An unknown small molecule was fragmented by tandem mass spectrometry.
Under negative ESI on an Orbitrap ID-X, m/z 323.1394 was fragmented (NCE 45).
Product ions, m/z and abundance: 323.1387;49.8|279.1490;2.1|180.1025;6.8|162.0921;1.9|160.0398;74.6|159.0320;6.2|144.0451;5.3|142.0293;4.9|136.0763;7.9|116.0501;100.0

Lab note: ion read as [M-H]-, so M = 323.1394 + 1.0073 = 324.1467 Da.
Note: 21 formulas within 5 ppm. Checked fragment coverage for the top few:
C14H21ClN6O +0.4 ppm, 60%
C13H21N6O2P +1.0 ppm, 99%
C19H20N2O3 -2.2 ppm, 100%
C12H17FN8O2 +2.5 ppm, 99%
C19H20N2O3 (-2.2 ppm, RDBE 11) gives the best fit to the product ions.
Fragments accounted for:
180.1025 C10H14NO2-, loss of C9H5NO
160.0398 C9H6NO2-, loss of C10H13NO
159.0320 C9H5NO2-, loss of C10H14NO
144.0451 C9H6NO-, loss of C10H13NO2
142.0293 C9H4NO-, loss of C10H15NO2
136.0763 C8H10NO-, loss of C11H9NO2
116.0501 C8H6N-, loss of C11H13NO3
Parts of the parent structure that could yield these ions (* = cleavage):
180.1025 *OC1CC2CC3CC(C1)N2CC3=O
160.0398 *OC(=O)c1c[nH]c2ccccc12
159.0320 *OC(=O)c1c[nH]c2ccccc12
144.0451 *C(=O)c1c[nH]c2ccccc12
Which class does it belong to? Indolecarboxylic acids and derivatives
Record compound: dolasetron [C19H20N2O3] O=C(OC1CC2CC3CC(C1)N2CC3=O)c1c[nH]c2ccccc12
